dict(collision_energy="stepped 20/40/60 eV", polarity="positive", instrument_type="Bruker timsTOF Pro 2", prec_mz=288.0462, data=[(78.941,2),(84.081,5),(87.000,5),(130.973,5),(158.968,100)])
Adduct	[M+H]+
Formula	C12H14ClNO3S
Smiles	s1cc(C)c(Cl)c1C(=O)N(C1CC1)C(C)C(=O)O
